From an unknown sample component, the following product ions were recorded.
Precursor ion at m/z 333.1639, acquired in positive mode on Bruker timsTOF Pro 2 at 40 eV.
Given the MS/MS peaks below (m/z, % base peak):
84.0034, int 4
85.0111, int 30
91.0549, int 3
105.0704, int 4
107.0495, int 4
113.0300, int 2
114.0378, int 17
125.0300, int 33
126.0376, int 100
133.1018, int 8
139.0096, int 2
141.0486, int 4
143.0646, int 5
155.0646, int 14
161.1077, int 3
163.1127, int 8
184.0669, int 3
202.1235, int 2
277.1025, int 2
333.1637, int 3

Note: [M+H]+ assumed; M = 333.1639 - 1.0073 = 332.1566 Da.
Taking C18H24N2O2S from the 53 candidates at 10 ppm (+2.3 ppm error, RDBE 8).
Here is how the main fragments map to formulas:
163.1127 C11H15O+, loss of C7H10N2OS
155.0646 C7H11N2S+, loss of C11H14O2
143.0646 C6H11N2S+, loss of C12H14O2
133.1018 C10H13+, loss of C8H12N2O2S
126.0376 C6H8NS+, loss of C12H17NO2
125.0300 C6H7NS+, loss of C12H18NO2
114.0378 C5H8NS+, loss of C13H17NO2
Interpreted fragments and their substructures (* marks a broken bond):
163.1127 *COc1ccc(C(C)(C)C)cc1
143.0646 *NCCc1csc(C)n1
133.1018 *c1ccc(C(C)(C)C)cc1
126.0376 *CCc1csc(C)n1
Compound: Cc1nc(CCNC(=O)COc2ccc(C(C)(C)C)cc2)cs1; Formula: C18H24N2O2S
